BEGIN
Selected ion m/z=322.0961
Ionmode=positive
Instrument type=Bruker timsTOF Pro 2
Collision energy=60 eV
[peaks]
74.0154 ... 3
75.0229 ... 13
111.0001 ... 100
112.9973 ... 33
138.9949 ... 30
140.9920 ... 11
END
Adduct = [M+H-NH3]+
Precursor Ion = C15H17ClN3O3+
Formula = C15H19ClN4O3
Rdbe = 8
Smiles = CC(C(=O)NC(N)=O)N1CCN(C(=O)c2cccc(Cl)c2)CC1
